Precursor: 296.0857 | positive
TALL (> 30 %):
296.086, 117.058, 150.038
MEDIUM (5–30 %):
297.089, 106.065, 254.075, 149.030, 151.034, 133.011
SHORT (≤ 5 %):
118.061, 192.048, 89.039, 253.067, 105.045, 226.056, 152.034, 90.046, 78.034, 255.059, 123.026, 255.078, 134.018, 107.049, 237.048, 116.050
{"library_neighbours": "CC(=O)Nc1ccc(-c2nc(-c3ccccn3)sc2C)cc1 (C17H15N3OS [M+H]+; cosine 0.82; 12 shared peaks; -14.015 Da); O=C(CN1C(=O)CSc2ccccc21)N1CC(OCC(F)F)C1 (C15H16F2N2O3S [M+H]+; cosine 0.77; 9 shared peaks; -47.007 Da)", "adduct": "[M+H]+", "candidate_formulas": "C16H13N3OS (+1.7 ppm), C7H17Cl2F2N5O (+2.0 ppm), C12H13N3O6 (-6.8 ppm), C10H13ClF3N5 (-9.3 ppm); 44 CHNOPSFCl formulas within 10 ppm", "formula": "C16H13N3OS", "name": "N-{4-[2-(pyridin-2-yl)-1,3-thiazol-4-yl]phenyl}acetamide", "smiles": "CC(=O)Nc1ccc(-c2csc(-c3ccccn3)n2)cc1", "instrument": "Bruker timsTOF Pro 2", "collision_energy": "stepped 20/40/60 eV", "ccs": "170.7"}
